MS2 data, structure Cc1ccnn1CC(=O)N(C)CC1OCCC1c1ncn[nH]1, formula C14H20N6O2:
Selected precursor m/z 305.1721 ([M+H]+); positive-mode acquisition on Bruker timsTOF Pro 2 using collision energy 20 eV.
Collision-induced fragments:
95.061   4 <C5H7N2+> / 122.072   2 <C6H8N3+> / 123.056   4 <C6H7N2O+> / 152.082   49 <C7H10N3O+> / 154.098   5 <C7H12N3O+> / 165.114   3 <C8H13N4+> /
183.124   75 <C8H15N4O+> / 211.120   3 <C9H15N4O2+> / 223.119   8 <C10H15N4O2+> / 305.172   100 <C14H21N6O2+>
CCS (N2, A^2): 166.5
